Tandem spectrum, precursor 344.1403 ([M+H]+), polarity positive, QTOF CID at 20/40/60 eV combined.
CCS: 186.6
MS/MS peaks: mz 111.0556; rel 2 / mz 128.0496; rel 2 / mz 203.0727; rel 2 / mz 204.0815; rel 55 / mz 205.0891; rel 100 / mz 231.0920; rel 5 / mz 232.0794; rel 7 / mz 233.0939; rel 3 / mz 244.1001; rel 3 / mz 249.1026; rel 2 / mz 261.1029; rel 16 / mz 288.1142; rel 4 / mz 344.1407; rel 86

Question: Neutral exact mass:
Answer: 343.1321
Question: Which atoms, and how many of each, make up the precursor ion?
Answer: C21H18N3O2+
Question: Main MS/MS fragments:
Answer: 261.1029 C17H13N2O+, 231.0920 C16H11N2+, 205.0891 C15H11N+, 204.0815 C15H10N+
Question: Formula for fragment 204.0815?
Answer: C15H10N+
Question: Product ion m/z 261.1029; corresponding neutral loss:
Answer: C4H5NO
Question: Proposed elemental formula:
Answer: C21H17N3O2
Question: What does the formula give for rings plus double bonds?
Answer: 15
Question: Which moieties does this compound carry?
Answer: amide, benzene ring, pyridine
Question: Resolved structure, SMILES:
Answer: Cc1cc(CNC(=O)c2cc(-c3ccccc3)nc3ccccc23)no1
